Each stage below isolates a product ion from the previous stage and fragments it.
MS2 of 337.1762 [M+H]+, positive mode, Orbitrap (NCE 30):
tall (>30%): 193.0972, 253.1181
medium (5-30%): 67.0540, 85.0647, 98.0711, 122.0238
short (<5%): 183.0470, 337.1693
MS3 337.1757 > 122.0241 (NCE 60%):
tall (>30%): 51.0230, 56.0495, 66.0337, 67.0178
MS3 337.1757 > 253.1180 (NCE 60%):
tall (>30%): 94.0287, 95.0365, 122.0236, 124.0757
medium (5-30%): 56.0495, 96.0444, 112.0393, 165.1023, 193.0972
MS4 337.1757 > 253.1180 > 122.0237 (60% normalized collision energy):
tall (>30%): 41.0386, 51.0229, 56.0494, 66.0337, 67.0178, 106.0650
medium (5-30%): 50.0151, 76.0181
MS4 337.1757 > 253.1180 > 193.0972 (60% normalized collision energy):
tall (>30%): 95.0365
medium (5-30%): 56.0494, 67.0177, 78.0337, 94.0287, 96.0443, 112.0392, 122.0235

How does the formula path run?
C17H25N2O5+ -(C11H21NO3)-> C6H4NO2+
C17H25N2O5+ -(C5H8O)-> C12H17N2O4+ -(C6H13NO2)-> C6H4NO2+
C17H25N2O5+ -(C5H8O)-> C12H17N2O4+ -(C2H4O2)-> C10H13N2O2+
formula: C17H24N2O5
smiles: c1cnc(OC2CCOCC2)cc1C(=O)NC(C(=O)OC)C(C)C
